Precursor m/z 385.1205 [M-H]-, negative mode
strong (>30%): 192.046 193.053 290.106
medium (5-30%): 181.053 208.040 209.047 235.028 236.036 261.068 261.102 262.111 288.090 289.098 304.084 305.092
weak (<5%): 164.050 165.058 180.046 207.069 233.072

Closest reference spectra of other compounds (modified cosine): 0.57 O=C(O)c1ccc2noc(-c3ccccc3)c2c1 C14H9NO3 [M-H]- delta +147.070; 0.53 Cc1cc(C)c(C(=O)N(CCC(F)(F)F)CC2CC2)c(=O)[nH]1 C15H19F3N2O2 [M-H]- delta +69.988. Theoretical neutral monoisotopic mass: 386.1278. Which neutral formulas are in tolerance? C20H19FN2O5 (-0.1 ppm), C14H23N6O3PS (-3.2 ppm), C17H26ClF3O2S (-4.2 ppm), C12H23F5N2O4S (-5.4 ppm); 139 CHNOPSFCl formulas within 10 ppm. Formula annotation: C20H19FN2O5. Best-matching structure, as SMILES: COc1ccc(C(=O)N2CCCC2)cc1NC(=O)c1ccc(C(=O)O)cc1F. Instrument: Bruker timsTOF Pro 2. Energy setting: 60 eV. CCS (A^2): 215.7.
